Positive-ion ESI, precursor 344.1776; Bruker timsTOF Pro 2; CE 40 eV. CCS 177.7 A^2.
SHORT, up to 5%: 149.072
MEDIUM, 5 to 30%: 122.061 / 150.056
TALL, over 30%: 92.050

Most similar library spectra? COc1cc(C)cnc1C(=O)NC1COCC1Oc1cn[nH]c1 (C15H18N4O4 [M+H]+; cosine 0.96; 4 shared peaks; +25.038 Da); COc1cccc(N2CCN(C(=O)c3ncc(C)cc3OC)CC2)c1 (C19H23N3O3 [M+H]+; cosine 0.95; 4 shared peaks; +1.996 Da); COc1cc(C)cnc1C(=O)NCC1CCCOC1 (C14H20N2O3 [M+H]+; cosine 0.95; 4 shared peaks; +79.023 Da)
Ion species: [M+H]+
Formulas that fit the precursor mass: C16H23F2N3O3 (-1.2 ppm), C11H24ClF2N7O (+1.3 ppm), C19H22FN3O2 (+2.1 ppm); 46 CHNOPSFCl formulas within 10 ppm
Formula: C19H22FN3O2
Assigned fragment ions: 150.056 C8H8NO2+; 92.050 C6H6N+
Annotated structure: COc1cc(C)cnc1C(=O)N1CCN(c2cccc(F)c2)CC1C
Name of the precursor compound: 4-(3-fluorophenyl)-1-(3-methoxy-5-methylpyridine-2-carbonyl)-2-methylpiperazine
